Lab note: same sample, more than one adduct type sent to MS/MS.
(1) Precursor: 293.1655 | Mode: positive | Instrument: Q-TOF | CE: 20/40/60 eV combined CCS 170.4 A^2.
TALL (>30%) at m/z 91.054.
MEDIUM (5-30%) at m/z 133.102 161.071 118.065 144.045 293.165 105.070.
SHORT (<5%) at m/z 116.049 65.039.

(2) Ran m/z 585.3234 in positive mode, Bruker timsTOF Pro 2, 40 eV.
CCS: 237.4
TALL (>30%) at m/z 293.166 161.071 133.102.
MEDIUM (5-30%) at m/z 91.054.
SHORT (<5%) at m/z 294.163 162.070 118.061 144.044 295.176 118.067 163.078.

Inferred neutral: 292.1582 from 293.1655 as [M+H]+, 292.1581 from 585.3234 as [2M+H]+
1. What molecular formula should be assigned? C19H20N2O
2. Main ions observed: from the [2M+H]+ precursor, 293.166 C19H21N2O+; 161.071 C9H9N2O+; 133.102 C10H13+; 91.054 C7H7+
3. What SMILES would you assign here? CC(C)C(NC(=O)c1c[nH]c2ccccc12)c1ccccc1
